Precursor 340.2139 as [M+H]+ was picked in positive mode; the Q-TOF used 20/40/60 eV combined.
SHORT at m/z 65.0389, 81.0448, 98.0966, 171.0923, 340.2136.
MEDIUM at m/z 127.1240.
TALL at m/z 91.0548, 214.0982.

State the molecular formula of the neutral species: C19H25N5O. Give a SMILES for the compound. O=C(NCc1nccn1Cc1ccccc1)N1CCN(C2CC2)CC1.
